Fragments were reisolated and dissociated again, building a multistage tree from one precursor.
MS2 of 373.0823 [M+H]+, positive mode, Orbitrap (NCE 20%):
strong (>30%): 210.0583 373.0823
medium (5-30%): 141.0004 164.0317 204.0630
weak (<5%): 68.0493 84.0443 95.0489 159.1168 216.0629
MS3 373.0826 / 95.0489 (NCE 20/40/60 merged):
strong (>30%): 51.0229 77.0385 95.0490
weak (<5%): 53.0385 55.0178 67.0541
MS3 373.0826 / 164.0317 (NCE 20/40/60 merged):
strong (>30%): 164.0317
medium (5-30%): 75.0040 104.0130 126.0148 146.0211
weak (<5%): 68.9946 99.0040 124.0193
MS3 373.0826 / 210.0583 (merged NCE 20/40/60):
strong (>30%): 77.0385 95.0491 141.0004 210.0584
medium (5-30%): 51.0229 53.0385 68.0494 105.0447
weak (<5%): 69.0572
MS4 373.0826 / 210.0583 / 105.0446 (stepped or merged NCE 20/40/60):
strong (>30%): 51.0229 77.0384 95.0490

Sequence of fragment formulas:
C16H16F3N2O3S+, minus C10H11NO2S gives C6H5F3NO+
C16H16F3N2O3S+, minus C6H4F3NO gives C10H12NO2S+
1. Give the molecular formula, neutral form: C16H15F3N2O3S
2. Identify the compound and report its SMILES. O=S(=O)(c1ccccc1)N1CCC(Oc2cc(C(F)(F)F)ccn2)C1
